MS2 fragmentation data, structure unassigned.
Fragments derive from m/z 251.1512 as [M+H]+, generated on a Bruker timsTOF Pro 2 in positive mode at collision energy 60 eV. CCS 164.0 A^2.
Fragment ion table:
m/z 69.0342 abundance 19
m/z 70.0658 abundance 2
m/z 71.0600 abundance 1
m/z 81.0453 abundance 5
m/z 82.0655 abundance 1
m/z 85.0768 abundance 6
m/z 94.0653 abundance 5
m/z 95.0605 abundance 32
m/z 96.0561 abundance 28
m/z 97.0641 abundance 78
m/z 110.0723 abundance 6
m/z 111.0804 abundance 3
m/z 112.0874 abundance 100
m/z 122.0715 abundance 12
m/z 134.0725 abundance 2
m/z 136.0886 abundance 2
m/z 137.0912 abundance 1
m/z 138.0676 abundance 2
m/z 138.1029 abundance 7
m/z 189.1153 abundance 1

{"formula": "C12H18N4O2", "smiles": "O=C(Nc1cc(C)n(C)n1)C1CC(C)CC(=O)N1"}
